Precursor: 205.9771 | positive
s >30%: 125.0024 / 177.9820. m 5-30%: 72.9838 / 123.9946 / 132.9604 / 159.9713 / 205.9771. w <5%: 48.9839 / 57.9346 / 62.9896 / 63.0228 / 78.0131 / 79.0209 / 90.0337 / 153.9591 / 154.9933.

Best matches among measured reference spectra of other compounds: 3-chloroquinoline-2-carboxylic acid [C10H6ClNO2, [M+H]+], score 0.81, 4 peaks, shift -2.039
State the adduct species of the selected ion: [M+H]+
Predicted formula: C7H5Cl2NO2
What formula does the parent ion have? C7H6Cl2NO2+
Major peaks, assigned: 177.9820 C6H6Cl2NO+; 159.9713 C6H4Cl2N+; 125.0024 C6H4ClN+; 123.9946 C6H3ClN+; 90.0337 C6H4N+
Q: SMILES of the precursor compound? c1nc(CC(=O)O)c(Cl)cc1Cl
Instrument: Orbitrap ID-X, MSn scans merged into one pseudo-MS2
Which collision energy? merged NCE 20/30/40/60
